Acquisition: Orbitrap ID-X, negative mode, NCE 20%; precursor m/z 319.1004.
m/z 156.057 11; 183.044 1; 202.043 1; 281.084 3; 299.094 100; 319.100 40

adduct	[M-H]-
formula	C18H13FN4O
groups	amide, nitrile, benzene ring, pyrazole, aryl fluoride
smiles	Cc1c(C#N)cccc1C(=O)Nc1cn[nH]c1-c1ccccc1F
